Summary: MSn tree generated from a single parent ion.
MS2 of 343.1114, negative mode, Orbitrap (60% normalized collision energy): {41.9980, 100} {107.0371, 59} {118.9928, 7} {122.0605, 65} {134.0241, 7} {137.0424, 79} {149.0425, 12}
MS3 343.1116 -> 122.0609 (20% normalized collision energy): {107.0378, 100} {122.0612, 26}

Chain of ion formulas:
C18H19N2O3S- -(C11H11NO2S)-> C7H8NO-
Which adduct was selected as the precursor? [M-H]-
Neutral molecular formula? C18H20N2O3S
Elucidated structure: C1CCCc2cc(C(=O)NCC(=O)Nc3cccc(OC)c3)sc21
